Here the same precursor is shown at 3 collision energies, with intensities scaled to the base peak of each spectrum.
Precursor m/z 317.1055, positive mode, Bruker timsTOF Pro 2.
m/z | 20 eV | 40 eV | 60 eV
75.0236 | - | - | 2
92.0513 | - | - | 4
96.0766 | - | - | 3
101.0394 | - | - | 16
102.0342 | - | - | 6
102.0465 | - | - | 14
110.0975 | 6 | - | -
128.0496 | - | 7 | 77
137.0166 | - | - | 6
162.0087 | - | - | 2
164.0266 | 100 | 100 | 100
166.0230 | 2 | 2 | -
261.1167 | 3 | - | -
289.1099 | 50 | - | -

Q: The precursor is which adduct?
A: [M+H-NH3]+
Q: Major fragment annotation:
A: 289.1099 C16H18ClN2O+; 164.0266 C9H7ClN+; 128.0496 C9H6N+; 101.0394 C8H5+
Q: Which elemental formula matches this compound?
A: C17H20ClN3O2
Q: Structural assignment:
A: NC(=O)C1(NC(=O)Cn2ccc3ccc(Cl)cc32)CCCCC1
